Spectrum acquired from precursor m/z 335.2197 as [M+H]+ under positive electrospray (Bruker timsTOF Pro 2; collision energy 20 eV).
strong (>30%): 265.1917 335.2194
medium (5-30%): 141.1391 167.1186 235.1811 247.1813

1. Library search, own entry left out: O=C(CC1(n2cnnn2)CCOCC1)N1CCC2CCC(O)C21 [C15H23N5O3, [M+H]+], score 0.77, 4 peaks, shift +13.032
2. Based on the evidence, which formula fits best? C16H26N6O2
3. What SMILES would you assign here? CC1CN2CCCC2CN1C(=O)CC1(n2cnnn2)CCOCC1
4. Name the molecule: 1-{3-methyl-octahydropyrrolo[1,2-a]pyrazin-2-yl}-2-[4-(1H-1,2,3,4-tetrazol-1-yl)oxan-4-yl]ethan-1-one
